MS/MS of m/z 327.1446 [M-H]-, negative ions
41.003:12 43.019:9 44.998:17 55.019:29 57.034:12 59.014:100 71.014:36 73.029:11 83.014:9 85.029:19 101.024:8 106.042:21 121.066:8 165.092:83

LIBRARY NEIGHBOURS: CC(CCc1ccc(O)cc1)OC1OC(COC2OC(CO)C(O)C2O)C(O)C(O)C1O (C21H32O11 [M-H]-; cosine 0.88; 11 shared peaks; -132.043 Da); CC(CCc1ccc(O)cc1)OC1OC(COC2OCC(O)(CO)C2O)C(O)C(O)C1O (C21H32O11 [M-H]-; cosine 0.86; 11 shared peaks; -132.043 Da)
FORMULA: C16H24O7
NEUTRAL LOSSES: C6H10O5 (an anhydrohexose) to 165.092
DIAGNOSTIC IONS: 59.014 = acetate or sugar cross-ring ion
CLASS: Organooxygen compounds / Carbohydrates and carbohydrate conjugates
SMILES: CC(O)CCc1ccc(OC2OC(CO)C(O)C(O)C2O)cc1
INSTRUMENT: Orbitrap ID-X
COLLISION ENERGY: NCE 60
